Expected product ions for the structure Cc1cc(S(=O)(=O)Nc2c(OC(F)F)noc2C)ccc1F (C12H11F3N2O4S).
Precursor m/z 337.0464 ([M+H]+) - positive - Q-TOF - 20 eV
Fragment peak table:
strong (>30%): 109.046 173.007 [C7H6FO2S+]
medium (5-30%): 137.052 [C4H7F2N2O+] 291.983
weak (<5%): 127.056
